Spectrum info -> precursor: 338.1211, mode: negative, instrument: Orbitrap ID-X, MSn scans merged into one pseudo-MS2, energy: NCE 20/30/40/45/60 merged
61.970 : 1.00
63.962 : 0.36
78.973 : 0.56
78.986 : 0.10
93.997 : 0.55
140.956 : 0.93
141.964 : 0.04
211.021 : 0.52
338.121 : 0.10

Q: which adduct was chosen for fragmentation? [M-H]-. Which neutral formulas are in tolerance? C8H21F3N5O4P (+0.2 ppm), C12H25N3O4S2 (-0.8 ppm), C14H24Cl2FN3O (+1.0 ppm), C11H23FN5O2PS (-3.1 ppm); 27 CHNOPSFCl formulas within 5 ppm. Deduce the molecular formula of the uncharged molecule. C12H25N3O4S2. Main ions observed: 211.021 C5H11N2O3S2-; 141.964 CH4NO3S2-; 140.956 CH3NO3S2-; 78.986 CH3O2S-; 63.962 O2S-; 61.970 NOS-. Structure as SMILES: CCC(C)(C)CNC(=O)N1CCS(=O)(=NS(C)(=O)=O)CC1.
